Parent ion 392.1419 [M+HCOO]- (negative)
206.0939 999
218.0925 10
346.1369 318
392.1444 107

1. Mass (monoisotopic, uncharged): 347.1445
2. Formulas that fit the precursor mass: C18H19F2N3O2 (-2.4 ppm), C15H20F3N3O3 (-5.7 ppm), C11H21F4N5OS (+9.8 ppm); 62 CHNOPSFCl formulas within 10 ppm
3. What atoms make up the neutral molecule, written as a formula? C18H19F2N3O2
4. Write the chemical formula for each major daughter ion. 346.1369 C18H18F2N3O2-; 206.0939 C10H12N3O2-
5. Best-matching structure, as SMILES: O=C(NCCc1cc(F)ccc1F)NC1CCOC1c1cccnc1
6. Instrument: Bruker timsTOF Pro 2
7. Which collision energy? 20 eV
8. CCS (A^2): 189.3
